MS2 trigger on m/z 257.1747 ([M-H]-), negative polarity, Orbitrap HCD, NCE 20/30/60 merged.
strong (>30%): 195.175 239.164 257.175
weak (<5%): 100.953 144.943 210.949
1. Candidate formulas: C15H27FS (+0.9 ppm), C14H26O4 (-4.4 ppm)
2. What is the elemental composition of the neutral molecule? C14H26O4
3. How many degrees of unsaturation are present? 2
4. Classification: Lipids and lipid-like molecules > Fatty Acyls > Fatty acids and conjugates
5. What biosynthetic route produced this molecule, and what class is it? Fatty acids; Fatty Acids and Conjugates
6. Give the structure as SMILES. O=C(O)CCCCCCCCCCCCC(=O)O
7. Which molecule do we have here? Tetradecanedioic acid
